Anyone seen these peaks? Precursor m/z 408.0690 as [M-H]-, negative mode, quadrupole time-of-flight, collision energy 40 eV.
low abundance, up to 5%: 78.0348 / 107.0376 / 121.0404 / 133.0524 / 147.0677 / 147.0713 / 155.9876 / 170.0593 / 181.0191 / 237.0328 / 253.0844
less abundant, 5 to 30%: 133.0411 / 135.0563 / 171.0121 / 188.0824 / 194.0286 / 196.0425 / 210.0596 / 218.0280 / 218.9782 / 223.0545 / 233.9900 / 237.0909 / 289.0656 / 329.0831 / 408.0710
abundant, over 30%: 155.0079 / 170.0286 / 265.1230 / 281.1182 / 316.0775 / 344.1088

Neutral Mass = 409.0766
Fragments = 316.0775 C15H14N3O3S-, 233.9900 C7H8NO4S2-, 218.9782 C7H7O4S2-, 210.0596 C10H12NO2S-, 194.0286 C9H8NO2S-, 170.0286 C7H8NO2S-, 135.0563 C7H7N2O-, 133.0411 C7H5N2O-
Formula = C17H19N3O5S2
Smiles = CS(=O)(=O)c1ccc(S(=O)(=O)NC2CCN(C(=O)c3ccccn3)C2)cc1
